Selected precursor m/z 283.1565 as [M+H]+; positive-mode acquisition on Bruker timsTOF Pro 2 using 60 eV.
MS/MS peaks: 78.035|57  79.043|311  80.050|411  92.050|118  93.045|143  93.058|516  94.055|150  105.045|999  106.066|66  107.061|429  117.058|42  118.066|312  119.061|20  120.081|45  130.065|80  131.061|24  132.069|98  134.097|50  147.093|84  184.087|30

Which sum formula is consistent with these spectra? C16H18N4O
Predicted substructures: amide, pyridine
Write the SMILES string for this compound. Cc1cnc(C(=O)N2CC(C)(C)C2c2ccncc2)cn1
